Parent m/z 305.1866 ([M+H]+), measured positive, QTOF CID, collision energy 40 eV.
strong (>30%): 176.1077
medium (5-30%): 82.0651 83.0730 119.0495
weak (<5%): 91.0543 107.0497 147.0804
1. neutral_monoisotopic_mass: 304.1787
2. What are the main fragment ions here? 176.1077 C11H14NO+; 119.0495 C8H7O+; 83.0730 C5H9N+; 82.0651 C5H8N+
3. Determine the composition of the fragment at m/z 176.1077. C11H14NO+
4. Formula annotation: C17H24N2O3
5. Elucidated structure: O=C(CN1CCC(Oc2ccccc2)C1)NCC1CCCO1
